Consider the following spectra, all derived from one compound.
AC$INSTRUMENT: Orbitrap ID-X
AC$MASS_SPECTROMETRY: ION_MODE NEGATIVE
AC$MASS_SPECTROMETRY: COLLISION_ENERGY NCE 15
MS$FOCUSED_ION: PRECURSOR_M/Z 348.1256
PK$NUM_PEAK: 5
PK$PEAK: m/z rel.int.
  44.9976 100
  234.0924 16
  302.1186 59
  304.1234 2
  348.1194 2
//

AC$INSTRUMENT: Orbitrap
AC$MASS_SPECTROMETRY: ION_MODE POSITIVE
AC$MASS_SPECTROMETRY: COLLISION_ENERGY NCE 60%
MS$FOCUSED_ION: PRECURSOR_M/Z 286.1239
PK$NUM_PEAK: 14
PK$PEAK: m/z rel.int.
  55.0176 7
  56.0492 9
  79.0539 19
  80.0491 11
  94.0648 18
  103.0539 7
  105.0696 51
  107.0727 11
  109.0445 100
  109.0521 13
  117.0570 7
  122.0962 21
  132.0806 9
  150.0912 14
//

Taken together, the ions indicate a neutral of 303.1274 from 348.1256 as [M+HCOO]-; 303.1272 from 286.1239 as [M+H-H2O]+.
FORMULA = C17H18FNO3
FRAGMENTS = from the [M+H-H2O]+ precursor, 122.0962 C8H12N+; 109.0445 C7H6F+; 105.0696 C8H9+; 94.0648 C6H8N+; 79.0539 C6H7+
SMILES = O=C(Cc1ccc(F)cc1)NCC(O)(c1ccco1)C1CC1
